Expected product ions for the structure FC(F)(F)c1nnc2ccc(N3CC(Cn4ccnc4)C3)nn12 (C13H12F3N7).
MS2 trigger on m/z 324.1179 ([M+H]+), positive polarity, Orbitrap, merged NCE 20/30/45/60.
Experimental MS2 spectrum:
large (over 30%): m/z 109.076 [C6H9N2+],253.043,304.112 [C13H12F2N7+],324.118 [C13H13F3N7+]
medium (5 to 30%): m/z 81.045 [C4H5N2+],196.043 [C7H4F2N5+],236.074 [C10H8F2N5+]
